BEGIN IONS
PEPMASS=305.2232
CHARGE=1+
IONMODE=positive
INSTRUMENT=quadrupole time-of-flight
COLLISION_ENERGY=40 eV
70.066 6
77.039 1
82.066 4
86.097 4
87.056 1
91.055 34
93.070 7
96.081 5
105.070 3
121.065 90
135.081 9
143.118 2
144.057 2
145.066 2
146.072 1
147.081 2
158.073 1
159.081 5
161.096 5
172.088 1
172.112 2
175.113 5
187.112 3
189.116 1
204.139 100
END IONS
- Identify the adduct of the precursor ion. [M+H]+
- Formula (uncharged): C18H28N2O2
- Any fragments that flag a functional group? 91.055 = benzyl/tropylium, 70.066 = pyrrolinium (proline/pyrrolidine immonium)
- Substructures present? amide; methoxy; tertiary amine; benzene ring; pyrrolidine
- Structure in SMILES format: CCC(C)NC(=O)CN1CCCC1Cc1ccccc1OC
